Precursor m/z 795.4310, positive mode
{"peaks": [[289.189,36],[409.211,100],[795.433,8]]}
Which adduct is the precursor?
[2M+Na]+
Identify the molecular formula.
C22H30N2O4
Note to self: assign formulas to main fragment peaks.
409.211 C22H30N2NaO4+, 289.189 C15H26N2NaO2+
Tentative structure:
C1CCC2(C1)CN(C(=O)C1CCCN1C(=O)c1ccccc1O)CC(C)(C)O2
Instrument:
Bruker timsTOF Pro 2
Energy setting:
20/40/60 eV combined
Collision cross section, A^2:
276.0
